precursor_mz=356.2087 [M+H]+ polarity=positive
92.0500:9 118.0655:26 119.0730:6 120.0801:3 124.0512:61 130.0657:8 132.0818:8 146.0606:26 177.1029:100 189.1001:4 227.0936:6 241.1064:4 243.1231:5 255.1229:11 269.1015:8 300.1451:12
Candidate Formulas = C11H27ClFN9O (+0.9 ppm), C19H25N5O2 (+1.7 ppm), C16H35ClNO3P (-8.1 ppm); 34 CHNOPSFCl formulas within 10 ppm
Formula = C19H25N5O2
Smiles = CC(C)COc1cncc(NCC2CC(=O)N(C)C2c2cccnc2)n1
Name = (4S,5R)-1-methyl-4-({[6-(2-methylpropoxy)pyrazin-2-yl]amino}methyl)-5-(pyridin-3-yl)pyrrolidin-2-one
Instrument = Bruker timsTOF Pro 2
Collision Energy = 40 eV
Ccs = 190.0
